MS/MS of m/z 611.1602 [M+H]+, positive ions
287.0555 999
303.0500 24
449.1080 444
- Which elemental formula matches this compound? C27H30O16
- Formula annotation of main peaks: 449.1080 C21H21O11+, 287.0555 C15H11O6+
- Substructures: phenol; alcohol; glycoside; benzene ring
- Predicted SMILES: O=c1cc(-c2ccc(OC3OC(CO)C(O)C(O)C3O)c(OC3OC(CO)C(O)C(O)C3O)c2)oc2cc(O)cc(O)c12
- Best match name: Luteolin 3',4'-di-O-beta-D-glucopyranoside
- Instrument: Orbitrap ID-X
- Which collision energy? NCE 30
